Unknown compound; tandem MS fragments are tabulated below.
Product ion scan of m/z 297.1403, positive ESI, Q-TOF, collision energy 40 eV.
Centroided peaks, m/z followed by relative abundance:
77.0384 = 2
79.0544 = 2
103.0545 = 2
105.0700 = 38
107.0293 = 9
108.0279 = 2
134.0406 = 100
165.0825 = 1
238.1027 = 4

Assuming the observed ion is [M+H]+, M is 297.1403 - 1.0073 = 296.1330 Da.
With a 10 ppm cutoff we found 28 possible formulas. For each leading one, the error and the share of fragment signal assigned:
C18H17FN2O +1.8 ppm, 99%
C15H18F2N2O2 -2.1 ppm, 99%
C11H14F2N8 +7.0 ppm, 99%
C18H17FN2O and C11H14F2N8 explain the fragments about equally well. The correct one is C18H17FN2O (+1.8 ppm, RDBE 11).
Fragment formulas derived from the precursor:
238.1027 C16H13FN+, loss of C2H5NO
134.0406 C8H5FN+, loss of C10H13NO
107.0293 C7H4F+, loss of C11H14N2O
105.0700 C8H9+, loss of C10H9FN2O
ID: C(#N)c1ccc(F)c(CN(C)C(=O)Cc2ccc(C)cc2)c1  FORMULA: C18H17FN2O
